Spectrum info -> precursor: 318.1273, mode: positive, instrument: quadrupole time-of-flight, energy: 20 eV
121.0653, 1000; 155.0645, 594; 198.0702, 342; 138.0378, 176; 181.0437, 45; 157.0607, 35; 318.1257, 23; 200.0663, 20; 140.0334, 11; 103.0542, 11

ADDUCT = [M+H]+
NEUTRAL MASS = 317.1198
FORMULA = C16H19N3O2S
PRECURSOR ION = C16H20N3O2S+
SMILES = N(Cc1csc(C2CC2)n1)C(=O)NC1CCCc2occc21
